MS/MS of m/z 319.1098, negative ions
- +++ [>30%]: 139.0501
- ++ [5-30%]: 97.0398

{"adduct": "[M-H]-", "candidate_formulas": "C14H19F3N2OS (+0.2 ppm), C16H17FN2O4 (-0.5 ppm), C12H16N8OS (+0.9 ppm), C11H18ClFN6O2 (+2.2 ppm), C10H18FN6O3P (+2.7 ppm); 30 CHNOPSFCl formulas within 5 ppm", "formula": "C16H17FN2O4", "class": "Benzene and substituted derivatives / Halobenzenes", "smiles": "COC(=O)C1C(c2cccc(F)c2)c2c([nH][nH]c2=O)CC1(C)O", "instrument": "Orbitrap ID-X", "collision_energy": "NCE 30"}
